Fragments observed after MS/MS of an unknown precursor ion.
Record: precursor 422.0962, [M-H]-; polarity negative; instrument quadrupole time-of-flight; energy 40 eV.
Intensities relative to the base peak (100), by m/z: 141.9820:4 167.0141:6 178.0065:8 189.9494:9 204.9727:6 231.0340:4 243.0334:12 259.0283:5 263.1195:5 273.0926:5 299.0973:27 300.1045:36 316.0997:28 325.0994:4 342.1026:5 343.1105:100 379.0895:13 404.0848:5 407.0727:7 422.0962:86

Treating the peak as [M-H]- leaves a neutral of 422.0962 + 1.0073 = 423.1035 Da.
Formula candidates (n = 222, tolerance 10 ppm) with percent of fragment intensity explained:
C17H27ClNO5PS -0.3 ppm, 96%
C17H18F5N3O2S -1.2 ppm, 97%
C12H24F2N3O7PS -1.4 ppm, 96%
C18H20ClFN5O2P +1.8 ppm, 97%
C19H22ClN3O4S +3.6 ppm, 100%
The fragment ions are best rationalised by C19H22ClN3O4S (delta +3.6 ppm, RDBE 10).
So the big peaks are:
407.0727 C18H18ClN3O4S-, loss of a methyl radical (CH3)
404.0848 C19H19ClN3O3S-, loss of water (H2O)
379.0895 C18H20ClN2O3S-, loss of isocyanic acid (CHNO)
343.1105 C18H19N2O3S-, loss of CH2ClNO
204.9727 C7H6ClO3S-, loss of C12H15N3O
Candidate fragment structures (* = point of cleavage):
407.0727 *Oc1ccc(S(=O)(=O)Nc2ccc(N3CCCCC3)cc2C(N)=O)cc1Cl
379.0895 *c1cc(N2CCCCC2)ccc1NS(=O)(=O)c1ccc(OC)c(Cl)c1
343.1105 *c1cc(N2CCCCC2)ccc1NS(=O)(=O)c1ccc(OC)c(*)c1
204.9727 *S(=O)(=O)c1ccc(OC)c(Cl)c1
Best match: 2-(3-chloro-4-methoxybenzenesulfonamido)-5-(piperidin-1-yl)benzamide (C19H22ClN3O4S), SMILES COc1ccc(S(=O)(=O)Nc2ccc(N3CCCCC3)cc2C(N)=O)cc1Cl
